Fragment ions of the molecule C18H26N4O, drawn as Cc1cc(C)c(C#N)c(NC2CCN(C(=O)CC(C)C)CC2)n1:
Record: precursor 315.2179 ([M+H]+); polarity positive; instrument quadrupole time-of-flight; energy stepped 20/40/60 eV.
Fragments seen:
mzs: [84.081,85.065,131.061,148.087,168.139,231.161,315.219]
intensities: [100,3,3,35,19,44,77]
ion: ["C5H10N+","C5H9O+","C8H7N2+","C8H10N3+","C10H18NO+","C13H19N4+","C18H27N4O+"]
Ion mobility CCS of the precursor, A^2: 177.2
